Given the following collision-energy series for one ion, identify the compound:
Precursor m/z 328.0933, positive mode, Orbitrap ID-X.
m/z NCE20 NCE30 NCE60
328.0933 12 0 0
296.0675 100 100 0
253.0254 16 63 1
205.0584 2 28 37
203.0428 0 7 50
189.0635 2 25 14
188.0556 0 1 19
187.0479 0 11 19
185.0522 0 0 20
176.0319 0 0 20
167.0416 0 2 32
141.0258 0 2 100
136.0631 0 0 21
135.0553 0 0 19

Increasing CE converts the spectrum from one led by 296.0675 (C10H13F3N3O2S+) to one led by 141.0258 (C6H3F2N2+).
Adduct	[M+H]+
Fragments	296.0675 C10H13F3N3O2S+, 253.0254 C8H8F3N2O2S+, 205.0584 C8H8F3N2O+, 203.0428 C8H6F3N2O+, 189.0635 C8H8F3N2+, 187.0479 C8H6F3N2+, 185.0522 C8H7F2N2O+, 167.0416 C8H5F2N2+
Formula	C11H16F3N3O3S
Smiles	CCNS(=O)(=O)c1ccc(C(F)(F)F)nc1NCCOC
